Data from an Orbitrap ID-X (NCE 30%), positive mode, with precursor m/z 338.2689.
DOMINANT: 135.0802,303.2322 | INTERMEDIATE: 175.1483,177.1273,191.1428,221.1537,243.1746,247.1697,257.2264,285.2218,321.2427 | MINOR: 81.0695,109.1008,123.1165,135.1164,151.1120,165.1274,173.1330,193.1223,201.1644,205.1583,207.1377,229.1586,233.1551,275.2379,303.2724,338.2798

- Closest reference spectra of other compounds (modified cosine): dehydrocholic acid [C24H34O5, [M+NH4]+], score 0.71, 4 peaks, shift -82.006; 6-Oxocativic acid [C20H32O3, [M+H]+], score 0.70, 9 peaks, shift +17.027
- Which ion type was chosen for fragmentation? [M+NH4]+
- Best-fit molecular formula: C20H32O3
- Label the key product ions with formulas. 321.2427 C20H33O3+, 303.2322 C20H31O2+, 285.2218 C20H29O+, 257.2264 C19H29+, 135.0802 C9H11O+
- What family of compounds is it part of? Lipids and lipid-like molecules > Prenol lipids > Diterpenoids
- Substructures: carboxylic acid; ketone
- What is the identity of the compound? DITERPENE DERIV 329
- Tentative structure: C(=O)(O)CC(C)CCC1(C)C(C)CCC2(C)C(C)=CC(=O)CC21
- Family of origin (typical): Asteraceae
